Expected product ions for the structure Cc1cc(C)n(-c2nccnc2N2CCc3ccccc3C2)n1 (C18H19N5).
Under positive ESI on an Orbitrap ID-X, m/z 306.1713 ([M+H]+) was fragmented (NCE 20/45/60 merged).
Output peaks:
82.0649 4
115.0541 5 C9H7+
117.0697 3 C9H9+
134.0712 4 C7H8N3+
161.0821 6 C8H9N4+
175.0978 4 C9H11N4+
185.0821 3 C10H9N4+
187.0851 4 C9H9N5+
202.1086 80 C10H12N5+
225.1135 3
249.1134 3
306.1711 100 C18H20N5+
